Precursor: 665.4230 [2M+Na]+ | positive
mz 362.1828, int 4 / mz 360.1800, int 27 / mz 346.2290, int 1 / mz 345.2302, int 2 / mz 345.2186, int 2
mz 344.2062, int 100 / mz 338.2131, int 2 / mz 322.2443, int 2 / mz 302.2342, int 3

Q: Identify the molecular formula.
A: C16H27N5O2
Q: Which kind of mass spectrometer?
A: Bruker timsTOF Pro 2
Q: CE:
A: stepped 20/40/60 eV
Q: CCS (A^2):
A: 251.9
